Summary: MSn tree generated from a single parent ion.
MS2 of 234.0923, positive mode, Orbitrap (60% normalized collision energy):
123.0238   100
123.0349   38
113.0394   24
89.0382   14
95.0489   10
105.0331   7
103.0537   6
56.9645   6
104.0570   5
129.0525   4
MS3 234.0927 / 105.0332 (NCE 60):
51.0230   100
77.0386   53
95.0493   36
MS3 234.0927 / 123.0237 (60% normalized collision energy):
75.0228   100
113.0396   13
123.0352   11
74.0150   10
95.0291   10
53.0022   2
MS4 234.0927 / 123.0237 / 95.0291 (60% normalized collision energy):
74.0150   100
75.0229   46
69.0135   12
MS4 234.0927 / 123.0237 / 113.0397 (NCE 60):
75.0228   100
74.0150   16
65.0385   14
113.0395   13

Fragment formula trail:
C13H13FNO2+, minus C6H8FNO gives C7H5O+
C13H13FNO2+, minus C6H9NO gives C7H4FO+, minus CO gives C6H4F+
{"adduct": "[M+H-H2O]+", "formula": "C13H14FNO3", "smiles": "O=C(O)C1CCCN(C(=O)c2ccccc2F)C1"}
